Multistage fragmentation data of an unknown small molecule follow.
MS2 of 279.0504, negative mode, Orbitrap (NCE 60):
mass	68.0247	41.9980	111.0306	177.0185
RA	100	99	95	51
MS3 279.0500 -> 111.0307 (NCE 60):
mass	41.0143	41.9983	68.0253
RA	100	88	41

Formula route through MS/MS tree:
C8H12ClN4O5- -(C5H9ClO4)-> C3H3N4O-
Which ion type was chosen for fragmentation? [M+Cl]-
What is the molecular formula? C8H12N4O5
Compound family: Triazole ribonucleosides and ribonucleotides
What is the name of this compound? ribavirin
Assigned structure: NC(=O)c1ncn(C2OC(CO)C(O)C2O)n1
